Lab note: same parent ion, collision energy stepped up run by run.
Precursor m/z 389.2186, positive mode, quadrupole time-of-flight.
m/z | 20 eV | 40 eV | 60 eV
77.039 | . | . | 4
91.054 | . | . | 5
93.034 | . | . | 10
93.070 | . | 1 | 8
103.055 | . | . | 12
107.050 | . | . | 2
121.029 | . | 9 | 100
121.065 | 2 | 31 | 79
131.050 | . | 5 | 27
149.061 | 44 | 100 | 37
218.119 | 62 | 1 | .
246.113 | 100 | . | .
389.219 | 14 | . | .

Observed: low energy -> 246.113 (C14H16NO3+) base peak; high energy -> 121.029 (C7H5O2+) base peak.
adduct	[M+H]+
formula	C20H28N4O4
smiles	CCOc1ccccc1C(=O)N1CCCC1C(=O)N1CCN(CC(N)=O)CC1
